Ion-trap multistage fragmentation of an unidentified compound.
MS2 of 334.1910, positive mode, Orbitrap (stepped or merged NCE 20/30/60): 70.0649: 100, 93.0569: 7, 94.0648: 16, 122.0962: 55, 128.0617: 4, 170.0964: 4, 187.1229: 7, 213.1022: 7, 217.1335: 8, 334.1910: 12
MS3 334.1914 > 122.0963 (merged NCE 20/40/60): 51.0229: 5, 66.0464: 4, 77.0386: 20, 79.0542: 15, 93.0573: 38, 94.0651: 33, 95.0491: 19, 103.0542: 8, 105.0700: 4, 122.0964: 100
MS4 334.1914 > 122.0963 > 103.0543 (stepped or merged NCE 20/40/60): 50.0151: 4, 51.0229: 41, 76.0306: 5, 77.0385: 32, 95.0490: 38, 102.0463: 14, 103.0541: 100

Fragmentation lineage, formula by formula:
C21H24N3O+ -(C13H12N2O)-> C8H12N+ -(H5N)-> C8H7+
{"adduct": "[M+H]+", "formula": "C21H23N3O", "smiles": "CCc1ccc(NC(=O)N2CCCC2C(C#N)c2ccccc2)cc1"}
